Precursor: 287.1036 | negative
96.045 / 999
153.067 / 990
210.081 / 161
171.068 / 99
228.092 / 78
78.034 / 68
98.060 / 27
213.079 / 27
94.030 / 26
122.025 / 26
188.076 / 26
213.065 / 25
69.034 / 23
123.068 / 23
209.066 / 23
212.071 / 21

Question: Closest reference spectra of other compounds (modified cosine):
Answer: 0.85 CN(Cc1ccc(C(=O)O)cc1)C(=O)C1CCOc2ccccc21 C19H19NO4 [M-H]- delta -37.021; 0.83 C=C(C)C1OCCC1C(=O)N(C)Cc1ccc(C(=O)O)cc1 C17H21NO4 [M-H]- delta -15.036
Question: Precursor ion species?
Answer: [M-H]-
Question: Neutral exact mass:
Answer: 288.1110
Question: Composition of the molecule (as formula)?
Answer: C15H16N2O4
Question: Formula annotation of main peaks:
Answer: 228.092 C13H12N2O2-; 210.081 C13H10N2O-; 153.067 C7H9N2O2-; 96.045 C5H6NO-; 78.034 C5H4N-
Question: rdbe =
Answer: 9
Question: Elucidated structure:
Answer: Cc1noc(C)c1C(=O)N(C)Cc1ccc(C(=O)O)cc1
Question: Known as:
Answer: 4-{[1-(3,5-dimethyl-1,2-oxazol-4-yl)-N-methylformamido]methyl}benzoic acid
Question: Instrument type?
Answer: Bruker timsTOF Pro 2
Question: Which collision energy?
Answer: 40 eV
Question: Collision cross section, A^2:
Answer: 177.8
